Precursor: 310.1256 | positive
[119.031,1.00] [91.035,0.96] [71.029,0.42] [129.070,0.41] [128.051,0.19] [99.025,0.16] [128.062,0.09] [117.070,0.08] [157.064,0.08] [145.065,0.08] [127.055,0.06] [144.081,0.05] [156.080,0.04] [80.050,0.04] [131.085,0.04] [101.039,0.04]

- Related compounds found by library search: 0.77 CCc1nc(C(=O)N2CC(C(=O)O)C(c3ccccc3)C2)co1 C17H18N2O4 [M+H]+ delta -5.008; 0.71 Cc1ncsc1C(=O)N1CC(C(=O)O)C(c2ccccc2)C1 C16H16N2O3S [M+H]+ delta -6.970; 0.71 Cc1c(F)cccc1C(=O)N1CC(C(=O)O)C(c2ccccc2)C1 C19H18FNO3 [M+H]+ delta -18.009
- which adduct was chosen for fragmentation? [M+H]+
- Based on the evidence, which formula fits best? C16H17F2NO3
- Main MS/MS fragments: 129.070 C10H9+, 128.062 C10H8+, 128.051 C6H7FNO+, 119.031 C5H5F2O+, 117.070 C9H9+, 99.025 C5H4FO+, 91.035 C4H5F2+, 71.029 C4H4F+
- Name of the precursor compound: rac-(3R,4S)-1-[1-(difluoromethyl)cyclopropanecarbonyl]-4-phenylpyrrolidine-3-carboxylic acid
- Connectivity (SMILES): C1(C(=O)O)CN(C(=O)C2(C(F)F)CC2)CC1c1ccccc1
- MS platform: Bruker timsTOF Pro 2
- Energy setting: 40 eV
- Collision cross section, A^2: 165.2
